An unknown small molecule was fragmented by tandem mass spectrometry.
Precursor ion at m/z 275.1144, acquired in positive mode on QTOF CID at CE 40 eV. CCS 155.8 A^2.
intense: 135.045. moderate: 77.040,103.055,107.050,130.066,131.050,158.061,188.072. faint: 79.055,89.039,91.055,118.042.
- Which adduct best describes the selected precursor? [M+H]+
- Best-fit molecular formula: C13H14N4O3
- In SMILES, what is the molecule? O=C(CCn1ccnn1)NCc1cccc(C(=O)O)c1
- Common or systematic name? 3-{[3-(1H-1,2,3-triazol-1-yl)propanamido]methyl}benzoic acid
